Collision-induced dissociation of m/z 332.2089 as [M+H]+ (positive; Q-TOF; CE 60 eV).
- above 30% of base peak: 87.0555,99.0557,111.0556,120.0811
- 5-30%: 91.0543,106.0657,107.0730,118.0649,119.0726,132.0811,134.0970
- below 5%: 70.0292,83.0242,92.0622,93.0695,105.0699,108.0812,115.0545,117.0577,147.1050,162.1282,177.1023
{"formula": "C17H25N5O2", "smiles": "c1ccc(C)c(N(CC)CCNC(=O)NCCc2nc(C)no2)c1"}
